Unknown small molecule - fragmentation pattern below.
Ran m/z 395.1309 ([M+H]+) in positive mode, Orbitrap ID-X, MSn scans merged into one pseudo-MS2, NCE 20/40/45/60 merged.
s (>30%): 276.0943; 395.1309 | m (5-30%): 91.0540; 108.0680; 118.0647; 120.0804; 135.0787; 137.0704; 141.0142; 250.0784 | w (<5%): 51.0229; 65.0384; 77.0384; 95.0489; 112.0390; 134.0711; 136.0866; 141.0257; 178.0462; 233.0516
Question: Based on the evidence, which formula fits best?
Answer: C21H16F2N4O2
Question: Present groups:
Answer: amide, urea, benzene ring, pyridine, aryl fluoride
Question: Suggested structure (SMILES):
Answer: O=C(Nc1ccc(N2CCN(c3ccccc3)C2=O)nc1)c1cc(F)cc(F)c1
Question: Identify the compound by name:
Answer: 3,5-DIFLUORO-N-[6-(2-OXO-3-PHENYLIMIDAZOLIDIN-1-YL)PYRIDIN-3-YL]BENZAMIDE
